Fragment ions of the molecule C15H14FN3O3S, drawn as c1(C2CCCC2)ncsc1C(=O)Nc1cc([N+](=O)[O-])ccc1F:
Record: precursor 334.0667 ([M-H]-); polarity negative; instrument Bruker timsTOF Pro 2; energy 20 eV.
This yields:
[314.0612,100]
[280.0729,8]
[163.0149,5]
[287.0496,2]
